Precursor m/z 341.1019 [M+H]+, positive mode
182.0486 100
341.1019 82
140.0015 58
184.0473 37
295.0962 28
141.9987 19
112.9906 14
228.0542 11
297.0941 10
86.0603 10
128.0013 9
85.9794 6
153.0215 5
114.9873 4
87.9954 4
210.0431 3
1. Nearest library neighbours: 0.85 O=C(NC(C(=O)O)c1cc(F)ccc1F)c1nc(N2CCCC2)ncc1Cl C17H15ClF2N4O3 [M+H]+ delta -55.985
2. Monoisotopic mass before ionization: 340.0938
3. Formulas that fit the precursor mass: C14H17ClN4O4 (+2.3 ppm), C13H17N4O5P (+2.8 ppm), C15H12N6O4 (+7.7 ppm); 90 CHNOPSFCl formulas within 10 ppm
4. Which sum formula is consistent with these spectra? C14H17ClN4O4
5. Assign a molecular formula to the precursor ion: C14H18ClN4O4+
6. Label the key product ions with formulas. 295.0962 C13H16ClN4O2+; 228.0542 C9H11ClN3O2+; 182.0486 C8H9ClN3+; 153.0215 C7H6ClN2+; 140.0015 C5H3ClN3+; 128.0013 C4H3ClN3+; 112.9906 C4H2ClN2+; 86.0603 C4H8NO+
7. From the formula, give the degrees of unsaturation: 8
8. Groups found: carboxylic acid, amide, morpholine, pyrrolidine, pyrimidine, aryl chloride
9. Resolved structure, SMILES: C(=O)(c1nc(N2CCCC2)ncc1Cl)N1CCOCC1C(=O)O
10. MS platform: Bruker timsTOF Pro 2
11. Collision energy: 20/40/60 eV combined
12. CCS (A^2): 178.6
